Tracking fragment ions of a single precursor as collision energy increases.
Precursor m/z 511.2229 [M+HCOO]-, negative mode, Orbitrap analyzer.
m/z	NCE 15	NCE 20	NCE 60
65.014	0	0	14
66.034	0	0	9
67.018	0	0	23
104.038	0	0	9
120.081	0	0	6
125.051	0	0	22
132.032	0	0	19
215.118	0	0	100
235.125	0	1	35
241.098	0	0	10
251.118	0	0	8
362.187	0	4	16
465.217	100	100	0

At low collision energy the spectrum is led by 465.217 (C23H26FN8O2-); at high energy, 215.118 (C13H15N2O-) takes over.
Fragments	465.217 C23H26FN8O2-, 241.098 C14H13N2O2-, 215.118 C13H15N2O-, 125.051 C6H6FN2-, 67.018 C4H3O-
Formula	C23H27FN8O2
Smiles	O=C(Nc1ccc(F)c(NC(=O)C2CCCCC2)c1)C1CCN(c2ccc3nnnn3n2)CC1
